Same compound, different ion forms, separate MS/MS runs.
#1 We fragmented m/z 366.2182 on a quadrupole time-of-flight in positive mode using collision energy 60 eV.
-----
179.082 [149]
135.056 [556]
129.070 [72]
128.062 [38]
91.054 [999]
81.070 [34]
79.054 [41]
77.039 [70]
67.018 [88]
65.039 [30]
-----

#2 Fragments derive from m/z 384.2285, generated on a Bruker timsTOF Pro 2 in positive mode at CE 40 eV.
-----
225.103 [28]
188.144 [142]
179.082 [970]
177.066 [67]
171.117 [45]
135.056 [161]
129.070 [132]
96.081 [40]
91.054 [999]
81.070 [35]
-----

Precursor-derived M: 383.2215 from 366.2182 as [M+H-H2O]+, 383.2212 from 384.2285 as [M+H]+.
formula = C22H29N3O3
fragments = from the [M+H]+ precursor, 188.144 C13H18N+, 179.082 C9H11N2O2+, 177.066 C9H9N2O2+, 135.056 C7H7N2O+, 91.054 C7H7+
smiles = [nH]1nc(C(=O)N(Cc2ccccc2)CC2(O)CCCC2)c2c1C(C)OC(C)C2
